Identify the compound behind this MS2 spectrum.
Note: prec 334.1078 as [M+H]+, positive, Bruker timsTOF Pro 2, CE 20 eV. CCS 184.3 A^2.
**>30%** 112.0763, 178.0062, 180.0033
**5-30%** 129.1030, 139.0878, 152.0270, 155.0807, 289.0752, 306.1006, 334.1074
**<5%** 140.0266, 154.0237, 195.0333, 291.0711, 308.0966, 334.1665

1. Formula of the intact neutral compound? C15H16ClN5O2
2. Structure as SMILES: c1(-n2cc(C(=O)NC3CCC(=O)NC3C)nn2)ccccc1Cl
3. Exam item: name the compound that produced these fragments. 1-(2-chlorophenyl)-N-(2-methyl-6-oxopiperidin-3-yl)-1H-1,2,3-triazole-4-carboxamide
